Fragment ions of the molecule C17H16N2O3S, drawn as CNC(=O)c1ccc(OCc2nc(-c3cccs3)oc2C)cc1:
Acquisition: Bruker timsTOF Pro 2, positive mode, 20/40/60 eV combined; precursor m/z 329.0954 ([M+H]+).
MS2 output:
{110.006, 0.64} {110.991, 0.05} {112.002, 0.03} {121.029, 0.11}(C7H5O2+) {152.071, 0.12}(C8H10NO2+)
{178.033, 1.00}(C9H8NOS+) {180.029, 0.06}
